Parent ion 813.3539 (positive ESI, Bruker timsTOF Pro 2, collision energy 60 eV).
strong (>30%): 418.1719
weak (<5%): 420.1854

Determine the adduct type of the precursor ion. [2M+Na]+. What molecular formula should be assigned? C20H24F3N3O2. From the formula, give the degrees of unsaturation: 9.
